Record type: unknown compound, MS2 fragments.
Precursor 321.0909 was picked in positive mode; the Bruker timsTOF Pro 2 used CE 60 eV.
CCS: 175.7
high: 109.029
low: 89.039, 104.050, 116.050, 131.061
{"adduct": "[M+H]+", "formula": "C15H16N2O4S", "smiles": "Cc1occc1C(=O)Nc1cccc2c1CCN2S(C)(=O)=O"}
